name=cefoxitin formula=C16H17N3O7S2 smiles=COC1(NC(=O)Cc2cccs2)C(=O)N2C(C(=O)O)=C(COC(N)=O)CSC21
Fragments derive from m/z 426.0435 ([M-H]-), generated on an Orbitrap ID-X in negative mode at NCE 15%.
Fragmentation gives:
{"peaks": [[60.0085, 4, "CH2NO2-"], [96.9986, 3, "C4H3NS-"], [112.0221, 32, "C5H6NS-"], [156.0116, 100], [222.9756, 3], [289.0100, 16], [332.9998, 4, "C14H9N2O4S2-"], [339.0468, 6, "C14H15N2O4S2-"]]}
